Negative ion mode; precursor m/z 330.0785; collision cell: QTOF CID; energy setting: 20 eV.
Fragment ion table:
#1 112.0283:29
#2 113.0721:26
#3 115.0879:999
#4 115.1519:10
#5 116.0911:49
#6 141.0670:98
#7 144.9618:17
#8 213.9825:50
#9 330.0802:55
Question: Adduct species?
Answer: [M-H]-
Question: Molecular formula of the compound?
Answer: C14H19Cl2N3O2
Question: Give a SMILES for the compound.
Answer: CCN(CC(=O)NC)C(=O)NC(C)c1ccc(Cl)c(Cl)c1
